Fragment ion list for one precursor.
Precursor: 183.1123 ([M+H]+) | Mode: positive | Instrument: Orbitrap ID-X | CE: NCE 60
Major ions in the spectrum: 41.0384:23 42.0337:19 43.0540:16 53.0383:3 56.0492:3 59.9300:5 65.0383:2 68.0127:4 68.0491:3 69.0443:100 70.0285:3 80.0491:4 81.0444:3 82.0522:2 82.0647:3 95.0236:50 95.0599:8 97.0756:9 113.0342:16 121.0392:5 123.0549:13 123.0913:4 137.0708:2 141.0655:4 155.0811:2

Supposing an [M+H]+ ion, M works out to 183.1123 - 1.0073 = 182.1050 Da.
Even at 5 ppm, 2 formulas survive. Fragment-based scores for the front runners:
C4H15ClN6 +1.9 ppm, 6%
C9H14N2O2 -2.8 ppm, 97%
Result: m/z 113.0342 explained (C4H5N2O2+, C9H14N2O2); not explained (C4H15ClN6).
The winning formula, C9H14N2O2, shows a -2.8 ppm deviation and RDBE 4.
Observed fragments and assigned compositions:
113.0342 C4H5N2O2+, loss of C5H10
95.0236 C4H3N2O+, loss of C5H12O
69.0443 C3H5N2+, loss of C6H10O2
43.0540 C3H7+, loss of C6H8N2O2
41.0384 C3H5+, loss of C6H10N2O2
Substructures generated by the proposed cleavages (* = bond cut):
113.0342 *c1nn(*)cc1C(=O)O
Record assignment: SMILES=CCn1cc(C(=O)O)c(C(C)C)n1; formula=C9H14N2O2
